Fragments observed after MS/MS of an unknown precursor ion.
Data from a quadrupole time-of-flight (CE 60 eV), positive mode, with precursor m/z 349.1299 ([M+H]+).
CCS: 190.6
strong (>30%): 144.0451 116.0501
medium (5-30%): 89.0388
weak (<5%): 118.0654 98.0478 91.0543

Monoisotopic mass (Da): 348.1222
Which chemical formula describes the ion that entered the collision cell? C19H17N4O3+
Annotate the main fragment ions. 144.0451 C9H6NO+; 118.0654 C8H8N+; 116.0501 C8H6N+; 89.0388 C7H5+
Fragment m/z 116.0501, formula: C8H6N+
Neutral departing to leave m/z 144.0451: C10H11N3O2
State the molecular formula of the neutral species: C19H16N4O3
What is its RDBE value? 14
Anyone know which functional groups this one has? amide, benzene ring, indole
Which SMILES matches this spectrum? Cc1nnc(COc2ccc(NC(=O)c3ccc4cc[nH]c4c3)cc2)o1
